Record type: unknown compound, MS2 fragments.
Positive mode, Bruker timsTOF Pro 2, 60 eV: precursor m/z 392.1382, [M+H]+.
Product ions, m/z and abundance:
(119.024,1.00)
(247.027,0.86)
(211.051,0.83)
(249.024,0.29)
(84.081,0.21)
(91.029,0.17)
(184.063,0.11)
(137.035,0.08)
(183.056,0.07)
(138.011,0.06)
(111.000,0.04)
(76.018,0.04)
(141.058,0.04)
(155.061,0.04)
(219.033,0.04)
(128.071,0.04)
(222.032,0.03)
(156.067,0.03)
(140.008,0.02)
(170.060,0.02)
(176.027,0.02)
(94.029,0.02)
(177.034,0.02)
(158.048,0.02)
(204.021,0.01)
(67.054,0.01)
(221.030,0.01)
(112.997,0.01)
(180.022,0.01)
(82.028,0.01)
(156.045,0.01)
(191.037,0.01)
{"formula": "C19H22ClN3O4", "rdbe": "10", "groups": "alcohol, urea, benzene ring, pyridine, piperidine, aryl chloride", "smiles": "O=C(Nc1ccnc(Oc2ccccc2Cl)c1)N1CCCC(OCCO)C1", "name": "N-[2-(2-chlorophenoxy)pyridin-4-yl]-3-(2-hydroxyethoxy)piperidine-1-carboxamide"}
